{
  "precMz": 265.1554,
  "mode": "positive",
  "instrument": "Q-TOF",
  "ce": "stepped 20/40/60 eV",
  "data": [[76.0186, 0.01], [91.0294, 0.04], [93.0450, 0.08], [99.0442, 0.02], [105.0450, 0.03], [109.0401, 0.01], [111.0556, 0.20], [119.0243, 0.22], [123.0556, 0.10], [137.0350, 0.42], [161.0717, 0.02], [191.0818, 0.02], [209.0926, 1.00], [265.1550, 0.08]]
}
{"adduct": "[M+H]+", "neutral_mass": "264.1474", "precursor_ion": "C14H21N2O3+", "formula": "C14H20N2O3", "smiles": "CC(C)COc1ccc(NC(=O)C2CCOC2)cn1"}
